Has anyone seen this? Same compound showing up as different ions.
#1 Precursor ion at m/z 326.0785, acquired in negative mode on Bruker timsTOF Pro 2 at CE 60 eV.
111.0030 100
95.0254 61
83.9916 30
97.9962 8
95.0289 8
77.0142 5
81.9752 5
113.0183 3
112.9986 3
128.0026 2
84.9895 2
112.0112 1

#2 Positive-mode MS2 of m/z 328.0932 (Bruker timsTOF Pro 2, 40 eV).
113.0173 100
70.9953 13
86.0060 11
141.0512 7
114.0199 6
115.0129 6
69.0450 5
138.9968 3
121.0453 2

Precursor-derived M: 327.0858 from 326.0785 as [M-H]-; 327.0859 from 328.0932 as [M+H]+.
Formula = C14H15F2N3O2S
Fragments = from the [M+H]+ precursor, 141.0512 C8H7F2+; 113.0173 C4H5N2S+; 86.0060 C3H4NS+; 69.0450 C3H5N2+
Smiles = COCc1csc(NC(=O)NCCc2cc(F)ccc2F)n1
Name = 1-[2-(2,5-difluorophenyl)ethyl]-3-[4-(methoxymethyl)-1,3-thiazol-2-yl]urea
